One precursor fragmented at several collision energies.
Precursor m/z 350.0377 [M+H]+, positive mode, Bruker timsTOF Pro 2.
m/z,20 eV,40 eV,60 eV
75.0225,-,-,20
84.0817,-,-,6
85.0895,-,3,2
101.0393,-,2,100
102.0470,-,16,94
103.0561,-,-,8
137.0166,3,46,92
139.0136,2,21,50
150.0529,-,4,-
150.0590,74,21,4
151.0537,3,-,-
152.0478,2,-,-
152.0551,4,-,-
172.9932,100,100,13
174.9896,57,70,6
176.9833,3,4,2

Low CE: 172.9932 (C8H7Cl2+) most intense. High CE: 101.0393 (C8H5+) most intense.
Question: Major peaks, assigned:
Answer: 172.9932 C8H7Cl2+; 150.0590 C5H12NO2S+; 137.0166 C8H6Cl+; 102.0470 C8H6+; 101.0393 C8H5+; 75.0225 C6H3+
Question: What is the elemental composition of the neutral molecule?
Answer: C14H17Cl2NO3S
Question: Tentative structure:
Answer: CC(C(=O)N1CCS(=O)(=O)C(C)C1)c1ccc(Cl)c(Cl)c1
